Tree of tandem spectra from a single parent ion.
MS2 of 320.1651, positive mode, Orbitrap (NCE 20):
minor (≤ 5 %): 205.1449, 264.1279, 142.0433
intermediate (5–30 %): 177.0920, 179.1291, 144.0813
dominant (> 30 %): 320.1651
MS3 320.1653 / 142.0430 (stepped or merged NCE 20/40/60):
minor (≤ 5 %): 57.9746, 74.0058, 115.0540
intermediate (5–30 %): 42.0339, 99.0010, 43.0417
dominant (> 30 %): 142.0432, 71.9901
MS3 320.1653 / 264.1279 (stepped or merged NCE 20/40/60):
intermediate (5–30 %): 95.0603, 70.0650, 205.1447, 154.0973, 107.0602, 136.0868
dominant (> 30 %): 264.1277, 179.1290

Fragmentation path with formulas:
C14H22N7S+, minus C9H14N4 gives C5H8N3S+
C14H22N7S+, minus C2H4N2 gives C12H18N5S+
- Give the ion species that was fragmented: [M+H]+
- What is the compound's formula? C14H21N7S
- Putative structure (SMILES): Cc1cc(N(C)C)nc(N2CCN(c3nnc(C)s3)CC2)n1
